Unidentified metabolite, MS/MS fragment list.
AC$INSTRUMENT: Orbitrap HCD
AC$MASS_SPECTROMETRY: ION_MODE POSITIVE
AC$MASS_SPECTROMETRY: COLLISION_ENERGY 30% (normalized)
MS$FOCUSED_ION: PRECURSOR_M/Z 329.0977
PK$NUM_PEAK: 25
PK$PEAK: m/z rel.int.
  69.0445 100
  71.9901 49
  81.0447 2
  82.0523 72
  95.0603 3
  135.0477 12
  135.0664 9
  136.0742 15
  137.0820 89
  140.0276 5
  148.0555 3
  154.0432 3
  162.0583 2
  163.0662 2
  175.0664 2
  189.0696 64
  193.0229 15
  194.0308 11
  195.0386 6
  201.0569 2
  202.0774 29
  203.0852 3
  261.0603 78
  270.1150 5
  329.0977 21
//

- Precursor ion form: [M+H]+
- Which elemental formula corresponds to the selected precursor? C15H14FN6S+
- Which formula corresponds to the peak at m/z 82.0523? C4H6N2+
- The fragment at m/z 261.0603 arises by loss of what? C3H4N2
- Identify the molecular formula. C15H13FN6S
- Which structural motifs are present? aniline nitrogen, benzene ring, imidazole, aryl fluoride
- Translate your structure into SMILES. Fc1ccc(-c2cn3nc(NCCn4ccnc4)sc3n2)cc1
